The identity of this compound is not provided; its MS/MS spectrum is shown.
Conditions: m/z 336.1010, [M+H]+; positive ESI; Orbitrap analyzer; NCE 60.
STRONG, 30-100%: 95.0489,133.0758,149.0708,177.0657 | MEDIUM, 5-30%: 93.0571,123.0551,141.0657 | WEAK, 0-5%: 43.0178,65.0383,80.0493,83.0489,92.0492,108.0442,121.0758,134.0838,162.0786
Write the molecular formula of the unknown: C15H17N3O4S. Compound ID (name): 5-(3,4-DIMETHYL-1H-PYRAZOL-5-YL)-N-[(5-METHYLFURAN-2-YL)METHYL]FURAN-2-SULFONAMIDE. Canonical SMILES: Cc1ccc(CNS(=O)(=O)c2ccc(-c3n[nH]c(C)c3C)o2)o1.
